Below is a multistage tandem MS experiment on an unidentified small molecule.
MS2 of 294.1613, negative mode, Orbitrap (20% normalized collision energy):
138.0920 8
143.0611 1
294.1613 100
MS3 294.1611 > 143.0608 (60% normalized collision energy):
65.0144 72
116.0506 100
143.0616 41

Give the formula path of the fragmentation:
C18H20N3O- -(C9H13NO)-> C9H7N2-
Which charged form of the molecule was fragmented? [M-H]-. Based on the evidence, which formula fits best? C18H21N3O. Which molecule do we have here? N-{[4-(1H-imidazol-4-yl)phenyl]methyl}spiro[2.4]heptane-1-carboxamide. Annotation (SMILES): O=C(NCc1ccc(-c2cnc[nH]2)cc1)C1CC12CCCC2.
